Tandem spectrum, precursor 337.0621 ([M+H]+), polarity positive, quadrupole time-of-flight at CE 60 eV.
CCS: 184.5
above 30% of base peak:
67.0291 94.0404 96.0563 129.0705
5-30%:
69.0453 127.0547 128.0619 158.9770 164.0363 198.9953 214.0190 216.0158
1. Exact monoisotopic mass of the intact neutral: 336.0545
2. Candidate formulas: C15H14Cl2N4O (+1.1 ppm), C9H19F2N2O3PS2 (+1.6 ppm), C9H14FN6O3PS (-6.4 ppm); 119 CHNOPSFCl formulas within 10 ppm
3. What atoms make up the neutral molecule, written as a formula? C15H14Cl2N4O
4. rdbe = 10
5. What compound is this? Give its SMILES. CC1c2cc(Cl)c(Cl)cc2CCN1C(=O)c1nccnc1N
